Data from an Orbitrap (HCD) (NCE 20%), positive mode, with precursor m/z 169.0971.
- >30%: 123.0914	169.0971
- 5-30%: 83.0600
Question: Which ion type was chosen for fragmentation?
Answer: [M+H]+
Question: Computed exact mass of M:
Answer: 168.0899
Question: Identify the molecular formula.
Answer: C8H12N2O2
Question: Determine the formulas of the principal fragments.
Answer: 123.0914 C7H11N2+; 83.0600 C4H7N2+
Question: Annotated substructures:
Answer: carboxylic acid, pyrazole
Question: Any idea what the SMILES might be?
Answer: Cn1cc(C(C)(C)C(=O)O)cn1
